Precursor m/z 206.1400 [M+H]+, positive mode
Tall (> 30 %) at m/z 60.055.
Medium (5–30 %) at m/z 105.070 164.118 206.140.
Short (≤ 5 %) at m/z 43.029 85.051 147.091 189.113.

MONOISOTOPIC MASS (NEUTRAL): 205.1327. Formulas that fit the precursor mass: C10H15N5 (-0.1 ppm). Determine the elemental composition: C10H15N5. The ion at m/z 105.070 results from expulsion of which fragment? C2H7N5. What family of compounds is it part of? Organic nitrogen compounds > Organonitrogen compounds > Guanidines. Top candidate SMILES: NC(N)=NC(N)=NCCc1ccccc1. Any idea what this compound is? Phenformin. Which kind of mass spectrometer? Orbitrap ID-X. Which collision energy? 30% (normalized).
